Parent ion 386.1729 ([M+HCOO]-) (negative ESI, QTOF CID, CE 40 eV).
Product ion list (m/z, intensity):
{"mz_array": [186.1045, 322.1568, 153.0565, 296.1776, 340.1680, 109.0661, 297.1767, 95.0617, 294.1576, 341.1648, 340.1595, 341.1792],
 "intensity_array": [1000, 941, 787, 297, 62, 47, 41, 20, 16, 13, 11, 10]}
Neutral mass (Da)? 341.1739. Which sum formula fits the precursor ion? C20H24N3O5-. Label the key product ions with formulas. 322.1568 C19H20N3O2-; 186.1045 C11H12N3-; 153.0565 C8H9O3-. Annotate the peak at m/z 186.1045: C11H12N3-. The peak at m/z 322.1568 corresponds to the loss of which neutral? CH4O3. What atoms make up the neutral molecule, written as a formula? C19H23N3O3. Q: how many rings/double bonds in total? 10. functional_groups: carboxylic acid; amide; benzene ring; pyrazole. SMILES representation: Cc1cc(C)n(-c2cccc(NC(=O)C3CCC(C(=O)O)CC3)c2)n1. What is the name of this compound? (1r,4r)-4-{[3-(3,5-dimethyl-1H-pyrazol-1-yl)phenyl]carbamoyl}cyclohexane-1-carboxylic acid.
